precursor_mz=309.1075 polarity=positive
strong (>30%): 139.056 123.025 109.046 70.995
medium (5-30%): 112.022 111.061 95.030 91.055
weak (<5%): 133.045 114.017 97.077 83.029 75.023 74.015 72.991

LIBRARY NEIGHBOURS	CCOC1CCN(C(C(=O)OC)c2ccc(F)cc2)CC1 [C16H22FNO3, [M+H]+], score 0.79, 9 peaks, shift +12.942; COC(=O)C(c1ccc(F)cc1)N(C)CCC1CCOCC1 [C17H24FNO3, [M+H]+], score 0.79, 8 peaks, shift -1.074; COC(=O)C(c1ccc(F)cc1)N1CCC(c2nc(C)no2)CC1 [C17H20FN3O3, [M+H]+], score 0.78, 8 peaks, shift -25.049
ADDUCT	[M+H]+
CANDIDATE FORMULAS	C9H17ClN6O4 (+0.8 ppm), C12H18F2N2O3S (-1.3 ppm), C15H17FN2O2S (+2.4 ppm), C13H19F2O4P (+4.3 ppm), C10H12N8O4 (+6.7 ppm); 51 CHNOPSFCl formulas within 10 ppm
FORMULA	C15H17FN2O2S
FRAGMENTS	139.056 C8H8FO+; 111.061 C7H8F+; 109.046 C7H6F+; 95.030 C6H4F+
RDBE	8
GROUPS	ester, methoxy, tertiary amine, benzene ring, thiazole, aryl fluoride
SMILES	COC(=O)C(c1ccc(F)cc1)N(C)Cc1csc(C)n1
INSTRUMENT	Bruker timsTOF Pro 2
COLLISION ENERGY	60 eV
CCS	167.5
